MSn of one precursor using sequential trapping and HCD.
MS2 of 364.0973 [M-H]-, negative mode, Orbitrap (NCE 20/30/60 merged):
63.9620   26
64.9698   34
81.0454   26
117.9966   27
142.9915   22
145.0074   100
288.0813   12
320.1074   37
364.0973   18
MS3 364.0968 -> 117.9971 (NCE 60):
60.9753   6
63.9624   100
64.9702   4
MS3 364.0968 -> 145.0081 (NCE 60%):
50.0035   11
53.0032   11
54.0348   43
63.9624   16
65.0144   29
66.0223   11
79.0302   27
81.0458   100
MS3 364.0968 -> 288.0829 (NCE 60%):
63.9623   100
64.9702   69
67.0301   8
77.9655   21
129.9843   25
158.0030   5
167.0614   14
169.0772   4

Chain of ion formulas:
C16H18N3O5S- -(C13H14N2O3)-> C3H4NO2S-
C16H18N3O5S- -(C12H13NO3)-> C4H5N2O2S-
C16H18N3O5S- -(C2H4O3)-> C14H14N3O2S-
formula: C16H19N3O5S
smiles: COc1cccc(C2CCCN2S(=O)(=O)c2cnn(CC(=O)O)c2)c1
